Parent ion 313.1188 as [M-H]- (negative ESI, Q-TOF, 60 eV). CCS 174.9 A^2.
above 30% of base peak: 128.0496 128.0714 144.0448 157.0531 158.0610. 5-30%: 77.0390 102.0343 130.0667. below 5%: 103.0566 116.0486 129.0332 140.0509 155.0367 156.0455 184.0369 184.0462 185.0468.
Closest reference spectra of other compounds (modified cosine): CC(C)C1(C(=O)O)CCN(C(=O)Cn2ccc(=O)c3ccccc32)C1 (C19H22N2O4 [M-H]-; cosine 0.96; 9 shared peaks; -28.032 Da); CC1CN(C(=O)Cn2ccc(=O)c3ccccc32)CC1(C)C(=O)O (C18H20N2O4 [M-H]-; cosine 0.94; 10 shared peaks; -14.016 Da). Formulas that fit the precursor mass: C17H18N2O4 (-1.8 ppm), C10H15F5N6 (-5.6 ppm), C10H23N2O7P (+5.7 ppm), C18H14N6 (-6.1 ppm), C13H22N4OS2 (+8.2 ppm); 49 CHNOPSFCl formulas within 10 ppm. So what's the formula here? C17H18N2O4. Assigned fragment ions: 158.0610 C10H8NO-; 157.0531 C10H7NO-; 144.0448 C9H6NO-; 130.0667 C9H8N-; 128.0714 C6H10NO2-; 128.0496 C9H6N-; 77.0390 C6H5-. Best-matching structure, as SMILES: c1ccc2c(c1)c(=O)ccn2CC(=O)N1CCCC(C(=O)O)C1. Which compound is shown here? 1-[2-(4-oxo-1,4-dihydroquinolin-1-yl)acetyl]piperidine-3-carboxylic acid.
